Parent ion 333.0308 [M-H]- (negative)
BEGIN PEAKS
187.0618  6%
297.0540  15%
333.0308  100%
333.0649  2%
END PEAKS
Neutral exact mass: 334.0388
Elemental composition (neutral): C15H12Cl2N4O
Structure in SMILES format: C1(c2ccc(Cl)cc2Cl)C2=C(CCCC2=O)Nc2ncnn21
Instrument: Orbitrap ID-X
CE: NCE 20
